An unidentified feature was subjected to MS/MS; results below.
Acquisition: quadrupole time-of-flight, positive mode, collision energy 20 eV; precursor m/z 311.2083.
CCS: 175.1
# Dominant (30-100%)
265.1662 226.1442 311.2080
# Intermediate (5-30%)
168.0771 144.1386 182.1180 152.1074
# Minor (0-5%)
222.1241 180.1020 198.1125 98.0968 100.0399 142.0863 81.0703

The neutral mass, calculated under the [M+H]+ assumption, is 311.2083 - 1.0073 = 310.2010 Da.
Of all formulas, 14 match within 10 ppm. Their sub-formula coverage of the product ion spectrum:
C15H26N4O3 +1.7 ppm, 100%
C13H28F2N4S +2.4 ppm, 95%
C10H27ClN8O +4.5 ppm, 96%
Since C15H26N4O3 explains more fragment intensity than any rival, it was chosen (+1.7 ppm, RDBE 5).
Major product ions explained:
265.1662 C13H21N4O2+, loss of ethanol (C2H6O)
222.1241 C11H16N3O2+, loss of C4H11NO
182.1180 C10H16NO2+, loss of C5H11N3O
180.1020 C10H14NO2+, loss of C5H13N3O
168.0771 C7H10N3O2+, loss of C8H17NO
152.1074 C9H14NO+, loss of C6H13N3O2
144.1386 C8H18NO+, loss of C7H9N3O2
Fragmentation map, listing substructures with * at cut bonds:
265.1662 *CC1CCCCN1C(=O)CCc1nc(N(C)C)no1
222.1241 *CC1CCCCN1C(=O)CCc1nc(*)no1
182.1180 *CC(=O)N1CCCCC1COCC
180.1020 *CCC(=O)N1CCCCC1COC*
The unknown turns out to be 3-[3-(dimethylamino)-1,2,4-oxadiazol-5-yl]-1-[2-(ethoxymethyl)piperidin-1-yl]propan-1-one; its formula is C15H26N4O3 and its SMILES is CCOCC1CCCCN1C(=O)CCc1nc(N(C)C)no1.
